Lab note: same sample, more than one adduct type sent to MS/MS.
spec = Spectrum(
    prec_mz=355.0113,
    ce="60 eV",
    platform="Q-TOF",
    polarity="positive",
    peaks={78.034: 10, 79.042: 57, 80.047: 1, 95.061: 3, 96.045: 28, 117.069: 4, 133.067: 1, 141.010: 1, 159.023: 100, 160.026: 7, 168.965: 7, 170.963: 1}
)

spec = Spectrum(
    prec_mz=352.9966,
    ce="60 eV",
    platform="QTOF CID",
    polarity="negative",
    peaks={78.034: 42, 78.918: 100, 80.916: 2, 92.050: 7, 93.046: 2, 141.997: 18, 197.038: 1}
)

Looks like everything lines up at 354.0040 from 355.0113 as [M+H]+; 354.0039 from 352.9966 as [M-H]- neutral.
- What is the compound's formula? C14H15BrN2O2S
- Annotate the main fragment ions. from the [M+H]+ precursor, 117.069 C9H9+; 79.042 C5H5N+; 78.034 C5H4N+
- Give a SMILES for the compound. CC(C)(NS(=O)(=O)c1cccnc1)c1ccc(Br)cc1
